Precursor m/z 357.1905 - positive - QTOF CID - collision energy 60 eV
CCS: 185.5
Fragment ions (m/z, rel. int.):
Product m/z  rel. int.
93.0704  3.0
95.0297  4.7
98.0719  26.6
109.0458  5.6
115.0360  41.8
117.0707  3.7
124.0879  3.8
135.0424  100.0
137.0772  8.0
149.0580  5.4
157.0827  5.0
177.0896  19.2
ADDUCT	[M+H]+
FORMULA	C17H23F3N4O
SMILES	Cc1nc(C)n(C2CN(C(=O)C3C4CCC(CC4)C3C(F)(F)F)C2)n1
